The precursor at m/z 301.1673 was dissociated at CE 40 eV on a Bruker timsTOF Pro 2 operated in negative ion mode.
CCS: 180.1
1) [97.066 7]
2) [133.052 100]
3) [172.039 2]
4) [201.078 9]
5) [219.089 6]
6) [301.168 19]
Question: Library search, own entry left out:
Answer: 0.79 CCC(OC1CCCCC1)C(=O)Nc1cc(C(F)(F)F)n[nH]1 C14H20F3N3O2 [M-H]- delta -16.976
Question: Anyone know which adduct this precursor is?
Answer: [M-H]-
Question: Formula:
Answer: C16H22N4O2
Question: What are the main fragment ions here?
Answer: 201.078 C10H9N4O-; 133.052 C6H5N4-; 97.066 C6H9O-
Question: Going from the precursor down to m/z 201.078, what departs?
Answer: C6H12O
Question: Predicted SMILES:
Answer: CCC(OC1CCCCC1)C(=O)Nc1ccc2nncn2c1
